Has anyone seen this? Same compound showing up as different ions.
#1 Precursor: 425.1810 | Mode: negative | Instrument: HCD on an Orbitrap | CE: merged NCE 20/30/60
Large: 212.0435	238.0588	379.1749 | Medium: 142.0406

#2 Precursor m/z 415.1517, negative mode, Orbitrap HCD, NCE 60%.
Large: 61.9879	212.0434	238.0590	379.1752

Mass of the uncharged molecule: 380.1828 from 425.1810 as [M+HCOO]-, 380.1823 from 415.1517 as [M+Cl]-.
- What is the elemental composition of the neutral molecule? C19H23F3N4O
- Fragment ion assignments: from the [M+Cl]- precursor, 379.1752 C19H22F3N4O-; 238.0590 C11H7F3N3-; 212.0434 C9H5F3N3-
- SMILES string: FC(F)(F)c1nc(NC2CCN(CC3CCCO3)CC2)c2ccccc2n1
